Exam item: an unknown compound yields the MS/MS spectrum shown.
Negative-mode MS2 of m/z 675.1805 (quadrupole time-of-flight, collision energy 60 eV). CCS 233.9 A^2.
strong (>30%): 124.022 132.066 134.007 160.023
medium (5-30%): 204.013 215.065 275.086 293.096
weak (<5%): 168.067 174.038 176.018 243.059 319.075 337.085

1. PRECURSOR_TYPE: [2M-H]-
2. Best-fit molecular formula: C15H18N2O5S
3. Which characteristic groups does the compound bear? carboxylic acid, amide, lactam, methoxy, thioether, benzene ring
4. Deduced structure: COCCN(CC(=O)O)C(=O)CC1Sc2ccccc2NC1=O
